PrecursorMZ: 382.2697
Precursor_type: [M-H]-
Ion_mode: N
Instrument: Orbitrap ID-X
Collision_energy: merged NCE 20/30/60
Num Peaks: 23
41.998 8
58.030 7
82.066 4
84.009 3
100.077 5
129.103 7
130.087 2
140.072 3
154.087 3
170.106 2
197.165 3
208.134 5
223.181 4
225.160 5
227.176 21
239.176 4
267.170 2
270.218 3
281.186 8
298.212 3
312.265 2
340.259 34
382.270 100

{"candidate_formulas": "C21H38FN3S (-0.2 ppm), C13H34FN9O3 (+0.3 ppm), C20H37N3O4 (-3.7 ppm), C23H39ClFN (+3.8 ppm); 11 CHNOPSFCl formulas within 5 ppm", "formula": "C20H37N3O4", "fragments": "340.259 C18H34N3O3-, 281.186 C15H25N2O3-, 227.176 C12H23N2O2-, 225.160 C12H21N2O2-, 208.134 C12H18NO2-, 129.103 C6H13N2O-, 58.030 C2H4NO-, 41.998 CNO-", "neutral_losses": "C2H2O (ketene) to 340.259", "class": "Carboxylic acids and derivatives / Amino acids, peptides, and analogues", "name": "Calpain inhibitor I", "smiles": "CCCCC(C=O)NC(=O)C(CC(C)C)NC(=O)C(CC(C)C)NC(C)=O"}
